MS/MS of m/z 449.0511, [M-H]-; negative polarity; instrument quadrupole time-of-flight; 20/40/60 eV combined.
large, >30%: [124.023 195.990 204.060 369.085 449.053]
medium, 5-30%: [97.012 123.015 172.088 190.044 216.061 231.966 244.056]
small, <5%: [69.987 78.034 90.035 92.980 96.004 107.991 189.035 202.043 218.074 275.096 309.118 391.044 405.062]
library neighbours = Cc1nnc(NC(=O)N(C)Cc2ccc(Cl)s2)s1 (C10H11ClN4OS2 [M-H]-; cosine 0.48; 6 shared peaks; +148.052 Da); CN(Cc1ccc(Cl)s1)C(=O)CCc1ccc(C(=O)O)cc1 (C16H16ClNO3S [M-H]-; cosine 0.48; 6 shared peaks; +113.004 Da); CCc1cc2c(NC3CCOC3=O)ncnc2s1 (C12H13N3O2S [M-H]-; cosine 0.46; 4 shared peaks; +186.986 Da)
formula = C19H19ClN4O3S2
fragments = 369.085 C18H17N4OS2-; 244.056 C12H10N3OS-; 231.966 C8H7ClNOS2-; 204.060 C10H10N3S-; 195.990 C8H6NOS2-; 172.088 C10H10N3-; 124.023 C6H6NS-; 97.012 C5H5S-
smiles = Cc1ccc(-c2nnc(SCC(=O)N(C)Cc3ccc(Cl)s3)n2CC(=O)O)cc1
